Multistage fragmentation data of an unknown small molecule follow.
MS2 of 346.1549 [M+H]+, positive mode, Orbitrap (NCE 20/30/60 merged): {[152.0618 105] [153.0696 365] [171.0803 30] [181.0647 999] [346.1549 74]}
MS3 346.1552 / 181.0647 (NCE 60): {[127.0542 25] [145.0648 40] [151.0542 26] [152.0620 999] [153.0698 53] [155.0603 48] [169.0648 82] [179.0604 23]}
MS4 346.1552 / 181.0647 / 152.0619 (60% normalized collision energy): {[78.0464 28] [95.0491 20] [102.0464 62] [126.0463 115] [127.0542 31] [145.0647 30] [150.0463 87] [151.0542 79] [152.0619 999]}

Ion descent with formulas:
C21H20N3O2+, minus C8H11N3O gives C13H9O+, minus CHO gives C12H8+
Formula	C21H19N3O2
Smiles	O=C(c1ccc(-c2ccccc2)cc1)N1CC(c2nc(C3CC3)no2)C1
